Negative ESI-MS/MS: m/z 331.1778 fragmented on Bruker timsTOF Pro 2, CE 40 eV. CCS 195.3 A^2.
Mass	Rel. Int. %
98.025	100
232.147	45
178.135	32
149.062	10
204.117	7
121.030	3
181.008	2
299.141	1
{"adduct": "[M-H]-", "formula": "C17H24N4O3", "groups": "amide; imide; pyrazole", "name": "N-[3-(cyclohexylmethyl)-1H-pyrazol-5-yl]-3-(2,5-dioxopyrrolidin-1-yl)propanamide", "smiles": "O=C(CCN1C(=O)CCC1=O)Nc1cc(CC2CCCCC2)n[nH]1"}
